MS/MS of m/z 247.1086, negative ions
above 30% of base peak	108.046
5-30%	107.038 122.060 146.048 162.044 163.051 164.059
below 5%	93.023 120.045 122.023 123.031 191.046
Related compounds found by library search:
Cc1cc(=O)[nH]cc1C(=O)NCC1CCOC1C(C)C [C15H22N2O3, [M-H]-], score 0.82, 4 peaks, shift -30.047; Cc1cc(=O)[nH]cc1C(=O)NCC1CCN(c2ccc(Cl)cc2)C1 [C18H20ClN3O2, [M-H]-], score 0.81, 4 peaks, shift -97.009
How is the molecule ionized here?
[M-H]-
Neutral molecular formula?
C13H16N2O3
Formula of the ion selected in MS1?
C13H15N2O3-
2D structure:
Cc1cc(O)nc(C(=O)N2CC(O)(C3CC3)C2)c1
Which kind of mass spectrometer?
Bruker timsTOF Pro 2
CE:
40 eV
CCS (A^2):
159.0
